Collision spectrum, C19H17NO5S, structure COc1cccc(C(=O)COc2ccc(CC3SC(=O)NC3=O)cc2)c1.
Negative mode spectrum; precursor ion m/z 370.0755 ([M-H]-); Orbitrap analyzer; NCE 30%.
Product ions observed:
41.9981 : 100 CNO-
114.9729 : 11 C3HNO2S-
145.0291 : 3 C9H5O2-
150.0141 : 4 C8H6OS-
178.0089 : 8 C9H6O2S-
193.0322 : 3 C10H9O2S-
221.0143 : 3 C10H7NO3S-
253.0863 : 2 C16H13O3-
279.0653 : 5 C17H11O4-
299.0739 : 2 C17H15O3S-
310.1072 : 6 C18H16NO4-
327.0681 : 11 C18H15O4S-
370.0739 : 12 C19H16NO5S-
